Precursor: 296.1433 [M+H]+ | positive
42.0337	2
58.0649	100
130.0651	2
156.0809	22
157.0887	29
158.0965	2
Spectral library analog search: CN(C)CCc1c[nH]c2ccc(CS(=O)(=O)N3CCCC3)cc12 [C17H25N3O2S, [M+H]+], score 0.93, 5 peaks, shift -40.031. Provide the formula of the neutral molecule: C14H21N3O2S. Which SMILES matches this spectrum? CNS(=O)(=O)Cc1ccc2[nH]cc(CCN(C)C)c2c1. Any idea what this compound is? sumatriptan. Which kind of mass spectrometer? Orbitrap ID-X. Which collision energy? NCE 60.
